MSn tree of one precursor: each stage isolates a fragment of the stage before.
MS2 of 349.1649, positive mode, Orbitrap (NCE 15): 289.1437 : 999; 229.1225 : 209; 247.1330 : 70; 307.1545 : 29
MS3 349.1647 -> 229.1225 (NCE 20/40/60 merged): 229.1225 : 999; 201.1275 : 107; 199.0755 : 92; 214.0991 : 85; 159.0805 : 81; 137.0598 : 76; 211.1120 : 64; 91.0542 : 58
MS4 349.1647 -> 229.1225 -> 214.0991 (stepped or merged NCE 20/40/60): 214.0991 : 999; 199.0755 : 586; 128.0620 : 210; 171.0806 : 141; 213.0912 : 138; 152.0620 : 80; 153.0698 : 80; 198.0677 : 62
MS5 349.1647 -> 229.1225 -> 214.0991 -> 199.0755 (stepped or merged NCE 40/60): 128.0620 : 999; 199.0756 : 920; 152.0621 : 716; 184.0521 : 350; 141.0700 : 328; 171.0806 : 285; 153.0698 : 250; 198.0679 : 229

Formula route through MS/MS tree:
C19H25O6+ -(C4H8O4)-> C15H17O2+ -(CH3)-> C14H14O2+ -(CH3)-> C13H11O2+
adduct	[M+H]+
formula	C19H24O6
class	Lipids and lipid-like molecules > Prenol lipids > Sesquiterpenoids
smiles	CC(=O)OC1CCC(C)C2(C)C(OC(C)=O)c3c(C)coc3C(=O)C12
